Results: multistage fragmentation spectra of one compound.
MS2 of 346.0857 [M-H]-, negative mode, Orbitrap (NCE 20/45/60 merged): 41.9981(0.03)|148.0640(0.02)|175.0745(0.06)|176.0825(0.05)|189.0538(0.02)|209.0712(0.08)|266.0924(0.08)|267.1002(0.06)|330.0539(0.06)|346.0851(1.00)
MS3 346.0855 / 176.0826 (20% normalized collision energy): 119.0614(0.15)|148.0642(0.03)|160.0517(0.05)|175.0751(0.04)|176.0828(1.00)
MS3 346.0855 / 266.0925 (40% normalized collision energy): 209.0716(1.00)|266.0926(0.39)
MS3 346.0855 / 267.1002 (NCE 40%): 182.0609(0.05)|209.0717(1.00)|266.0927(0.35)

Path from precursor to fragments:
C16H16N3O4S-, minus C7H6O3S gives C9H10N3O-
What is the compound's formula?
C16H17N3O4S
Which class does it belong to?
Diazanaphthalenes / Benzodiazines
Predicted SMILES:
COc1ccccc1S(=O)(=O)Nc1ccc2c(c1)CN(C)C(=O)N2
What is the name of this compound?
PFI-1
